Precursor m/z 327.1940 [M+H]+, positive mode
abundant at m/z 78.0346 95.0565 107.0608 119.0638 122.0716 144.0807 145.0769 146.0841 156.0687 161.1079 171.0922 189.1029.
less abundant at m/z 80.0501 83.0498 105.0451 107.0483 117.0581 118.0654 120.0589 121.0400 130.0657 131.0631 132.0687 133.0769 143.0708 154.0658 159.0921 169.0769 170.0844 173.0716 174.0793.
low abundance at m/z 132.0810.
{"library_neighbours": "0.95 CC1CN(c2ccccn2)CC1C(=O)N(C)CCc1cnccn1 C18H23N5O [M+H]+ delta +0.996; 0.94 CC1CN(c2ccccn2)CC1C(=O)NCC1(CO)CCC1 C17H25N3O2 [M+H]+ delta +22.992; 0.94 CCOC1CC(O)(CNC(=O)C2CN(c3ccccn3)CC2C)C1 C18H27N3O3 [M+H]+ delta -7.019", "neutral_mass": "326.1855", "candidate_formulas": "C17H22N6O (+3.7 ppm), C17H30N2S2 (+5.2 ppm), C16H32ClFOS (+6.4 ppm), C14H26N6OS (-6.6 ppm), C15H32Cl2N2O (-7.5 ppm); 31 CHNOPSFCl formulas within 10 ppm", "formula": "C17H22N6O", "smiles": "CC1CN(c2ccccn2)CC1C(=O)NC1(c2nnc[nH]2)CCC1", "instrument": "Bruker timsTOF Pro 2", "collision_energy": "60 eV", "ccs": "177.7"}
